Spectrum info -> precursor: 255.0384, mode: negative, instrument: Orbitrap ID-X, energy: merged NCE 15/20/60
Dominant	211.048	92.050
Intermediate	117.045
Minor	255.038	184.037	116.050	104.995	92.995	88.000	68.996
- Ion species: [M-H]-
- Which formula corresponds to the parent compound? C11H7F3N2O2
- Enter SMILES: O=C(O)c1cnn(-c2ccccc2)c1C(F)(F)F
